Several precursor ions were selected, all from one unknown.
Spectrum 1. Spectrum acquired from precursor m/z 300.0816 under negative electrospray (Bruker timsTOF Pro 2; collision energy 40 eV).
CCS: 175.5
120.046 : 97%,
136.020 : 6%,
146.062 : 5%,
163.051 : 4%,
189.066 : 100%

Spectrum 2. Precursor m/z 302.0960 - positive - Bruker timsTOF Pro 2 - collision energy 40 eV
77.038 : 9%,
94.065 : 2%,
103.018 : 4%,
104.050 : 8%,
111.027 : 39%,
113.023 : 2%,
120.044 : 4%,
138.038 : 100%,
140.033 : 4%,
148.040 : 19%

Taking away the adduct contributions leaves 301.0889 from 300.0816 as [M-H]-; 301.0887 from 302.0960 as [M+H]+.
Q: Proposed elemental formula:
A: C15H15N3O2S
Q: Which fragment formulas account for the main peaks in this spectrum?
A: from the [M-H]- precursor, 189.066 C10H9N2O2-, 163.051 C8H7N2O2-, 146.062 C9H8NO-, 136.020 C10H2N-, 120.046 C7H6NO-
Q: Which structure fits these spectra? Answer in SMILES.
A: NC(=O)c1ccc(C(=O)NC2CCc3ncsc3C2)cc1
